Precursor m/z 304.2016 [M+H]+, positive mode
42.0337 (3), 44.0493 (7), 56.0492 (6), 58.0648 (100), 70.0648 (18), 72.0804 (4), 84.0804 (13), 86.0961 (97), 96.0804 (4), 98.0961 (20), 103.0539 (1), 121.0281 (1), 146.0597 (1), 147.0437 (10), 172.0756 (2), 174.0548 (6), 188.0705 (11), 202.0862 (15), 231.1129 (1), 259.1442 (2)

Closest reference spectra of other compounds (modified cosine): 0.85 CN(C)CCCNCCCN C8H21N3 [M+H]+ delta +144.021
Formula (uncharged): C17H25N3O2
Peak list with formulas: 202.0862 C12H12NO2+; 98.0961 C6H12N+; 86.0961 C5H12N+; 70.0648 C4H8N+; 58.0648 C3H8N+
Is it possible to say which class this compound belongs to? Phenylpropanoids and polyketides / Coumarins and derivatives
Record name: 4-[(3-{[3-(dimethylamino)propyl]amino}propyl)amino]-2H-chromen-2-one
Structure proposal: CN(C)CCCNCCCNc1cc(=O)oc2ccccc12
Which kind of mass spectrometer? Orbitrap ID-X
Collision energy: NCE 60
